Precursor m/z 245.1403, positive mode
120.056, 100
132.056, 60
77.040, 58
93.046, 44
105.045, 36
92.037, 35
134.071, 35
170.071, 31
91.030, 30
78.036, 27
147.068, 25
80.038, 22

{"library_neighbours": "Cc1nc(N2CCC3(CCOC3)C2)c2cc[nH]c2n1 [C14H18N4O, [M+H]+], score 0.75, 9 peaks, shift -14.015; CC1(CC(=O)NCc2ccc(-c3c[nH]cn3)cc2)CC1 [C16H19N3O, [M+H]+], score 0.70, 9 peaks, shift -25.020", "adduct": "[M+H]+", "formula": "C13H16N4O", "fragments": "170.071 C10H8N3+, 134.071 C7H8N3+, 132.056 C7H6N3+, 120.056 C6H6N3+, 77.040 C6H5+", "rdbe": "8", "groups": "alcohol; pyrrolidine; pyrazole", "name": "5-{2-methylpyrazolo[1,5-a]pyrazin-4-yl}-5-azaspiro[2.4]heptan-7-ol", "smiles": "OC1CN(c2nccn3nc(C)cc23)CC12CC2", "instrument": "Bruker timsTOF Pro 2", "collision_energy": "60 eV", "ccs": "157.4"}
